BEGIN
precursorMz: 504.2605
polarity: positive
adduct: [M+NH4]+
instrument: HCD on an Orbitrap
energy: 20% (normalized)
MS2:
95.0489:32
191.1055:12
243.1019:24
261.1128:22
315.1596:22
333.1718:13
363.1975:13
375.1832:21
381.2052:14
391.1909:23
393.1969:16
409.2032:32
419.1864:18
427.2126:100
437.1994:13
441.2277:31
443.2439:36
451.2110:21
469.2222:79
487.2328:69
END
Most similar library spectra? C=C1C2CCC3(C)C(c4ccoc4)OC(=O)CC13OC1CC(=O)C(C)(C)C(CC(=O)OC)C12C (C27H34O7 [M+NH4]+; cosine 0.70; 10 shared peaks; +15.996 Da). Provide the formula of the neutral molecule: C27H34O8. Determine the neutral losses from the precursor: H3N (ammonia from the adduct) to 487.2328. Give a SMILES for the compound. C=C1C2CCC3(C)C(c4ccoc4)OC(=O)CC13OC1CC(=O)C(C)(C)C(C(O)C(=O)OC)C12C. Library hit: Methyl 6-hydroxyangolensate. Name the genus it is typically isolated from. Khaya.
